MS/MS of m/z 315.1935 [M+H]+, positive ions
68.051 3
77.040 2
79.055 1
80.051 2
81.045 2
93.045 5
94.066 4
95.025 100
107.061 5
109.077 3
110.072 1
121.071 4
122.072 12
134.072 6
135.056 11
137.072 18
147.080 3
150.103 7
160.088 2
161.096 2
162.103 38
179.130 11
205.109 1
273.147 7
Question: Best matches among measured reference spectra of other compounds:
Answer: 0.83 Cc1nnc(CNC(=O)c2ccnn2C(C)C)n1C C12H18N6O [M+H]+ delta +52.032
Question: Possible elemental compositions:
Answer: C16H22N6O (+2.3 ppm), C13H28F2N2O2S (+7.2 ppm), C9H27N6O4P (+9.8 ppm); 24 CHNOPSFCl formulas within 10 ppm
Question: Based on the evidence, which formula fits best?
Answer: C16H22N6O
Question: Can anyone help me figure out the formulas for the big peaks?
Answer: 273.147 C13H17N6O+, 179.130 C9H15N4+, 162.103 C9H12N3+, 150.103 C8H12N3+, 137.072 C7H9N2O+, 135.056 C7H7N2O+, 122.072 C6H8N3+, 95.025 C4H3N2O+
Question: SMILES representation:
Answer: CC(C)n1nccc1C(=O)NCc1nnc(C2CC2)n1C1CC1
Question: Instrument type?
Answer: Bruker timsTOF Pro 2
Question: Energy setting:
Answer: 40 eV
Question: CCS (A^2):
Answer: 182.0
